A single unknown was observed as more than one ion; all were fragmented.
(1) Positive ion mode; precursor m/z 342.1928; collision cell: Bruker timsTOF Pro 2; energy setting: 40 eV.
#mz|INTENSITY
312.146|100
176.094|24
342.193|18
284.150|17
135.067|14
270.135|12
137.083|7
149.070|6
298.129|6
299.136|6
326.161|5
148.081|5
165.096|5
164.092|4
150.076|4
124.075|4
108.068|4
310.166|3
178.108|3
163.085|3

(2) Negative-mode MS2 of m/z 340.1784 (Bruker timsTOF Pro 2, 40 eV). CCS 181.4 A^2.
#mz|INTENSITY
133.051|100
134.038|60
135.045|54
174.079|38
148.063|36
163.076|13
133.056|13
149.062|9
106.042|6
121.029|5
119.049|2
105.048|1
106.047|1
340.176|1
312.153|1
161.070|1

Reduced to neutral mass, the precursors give 341.1855 from 342.1928 as [M+H]+; 341.1857 from 340.1784 as [M-H]-.
FORMULA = C18H23N5O2
FRAGMENTS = from the [M+H]+ precursor, 312.146 C16H18N5O2+; 284.150 C15H18N5O+; 270.135 C14H16N5O+; 176.094 C8H10N5+; 135.067 C6H7N4+
SMILES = CCOc1cc(CCCNc2ccc3nnc(C)n3n2)ccc1OC
